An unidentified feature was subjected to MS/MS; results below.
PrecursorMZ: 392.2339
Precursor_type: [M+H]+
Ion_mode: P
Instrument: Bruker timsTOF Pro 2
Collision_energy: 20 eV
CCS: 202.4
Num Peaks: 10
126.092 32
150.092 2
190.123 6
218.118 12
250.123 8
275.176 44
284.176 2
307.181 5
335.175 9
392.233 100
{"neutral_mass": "391.2260", "formula": "C24H29N3O2", "rdbe": "12", "smiles": "CCC1NCCC1C(=O)NCC(c1ccc(OC)cc1)c1c[nH]c2ccccc12"}
